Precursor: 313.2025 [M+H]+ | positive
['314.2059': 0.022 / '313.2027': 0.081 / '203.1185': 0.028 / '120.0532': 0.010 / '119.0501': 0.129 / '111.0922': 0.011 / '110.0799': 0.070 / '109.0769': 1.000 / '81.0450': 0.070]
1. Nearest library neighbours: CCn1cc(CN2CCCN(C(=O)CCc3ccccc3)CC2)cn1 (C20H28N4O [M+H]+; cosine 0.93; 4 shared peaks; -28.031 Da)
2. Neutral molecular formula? C18H24N4O
3. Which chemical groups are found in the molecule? amide; tertiary amine; benzene ring; piperazine; pyrazole
4. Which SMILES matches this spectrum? CCn1nccc1CN1CCN(C(=O)c2ccc(C)cc2)CC1
5. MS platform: Bruker timsTOF Pro 2
6. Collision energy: 20 eV
7. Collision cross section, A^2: 182.7
